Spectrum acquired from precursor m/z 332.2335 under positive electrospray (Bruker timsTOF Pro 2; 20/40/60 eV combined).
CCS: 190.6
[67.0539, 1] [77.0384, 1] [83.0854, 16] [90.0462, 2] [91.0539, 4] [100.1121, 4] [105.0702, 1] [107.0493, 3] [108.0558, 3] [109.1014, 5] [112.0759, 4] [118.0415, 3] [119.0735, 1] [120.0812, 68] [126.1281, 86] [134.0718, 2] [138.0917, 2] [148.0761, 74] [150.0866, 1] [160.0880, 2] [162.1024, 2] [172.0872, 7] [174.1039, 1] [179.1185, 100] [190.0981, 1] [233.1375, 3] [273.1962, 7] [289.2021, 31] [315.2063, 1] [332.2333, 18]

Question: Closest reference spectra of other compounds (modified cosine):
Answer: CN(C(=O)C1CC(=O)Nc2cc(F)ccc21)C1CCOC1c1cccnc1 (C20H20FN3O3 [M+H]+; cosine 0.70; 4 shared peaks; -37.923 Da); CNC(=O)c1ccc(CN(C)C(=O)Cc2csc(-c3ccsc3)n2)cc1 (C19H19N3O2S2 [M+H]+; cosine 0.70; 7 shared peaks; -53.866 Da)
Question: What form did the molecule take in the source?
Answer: [M+H]+
Question: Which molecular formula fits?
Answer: C19H29N3O2
Question: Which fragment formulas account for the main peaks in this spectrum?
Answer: 179.1185 C10H15N2O+; 148.0761 C9H10NO+; 126.1281 C8H16N+
Question: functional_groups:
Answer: amide; primary amine; benzene ring
Question: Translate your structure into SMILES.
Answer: CNC(=O)c1ccc(CN(C)C(=O)C(N)CC2CCCCC2)cc1
